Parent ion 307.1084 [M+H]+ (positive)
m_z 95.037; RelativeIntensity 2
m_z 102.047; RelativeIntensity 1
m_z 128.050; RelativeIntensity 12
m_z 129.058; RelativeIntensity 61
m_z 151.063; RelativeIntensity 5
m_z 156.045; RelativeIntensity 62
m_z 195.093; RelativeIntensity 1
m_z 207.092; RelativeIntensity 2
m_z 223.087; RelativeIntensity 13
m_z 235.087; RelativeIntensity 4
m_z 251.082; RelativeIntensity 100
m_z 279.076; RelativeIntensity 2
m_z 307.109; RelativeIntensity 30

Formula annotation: C18H14N2O3. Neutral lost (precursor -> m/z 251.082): C3H4O. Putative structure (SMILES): c1c(C(=O)Nc2ccc3c(c2)OCCO3)ccc2ncccc12. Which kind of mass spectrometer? Bruker timsTOF Pro 2. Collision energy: 40 eV. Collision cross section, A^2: 178.3.
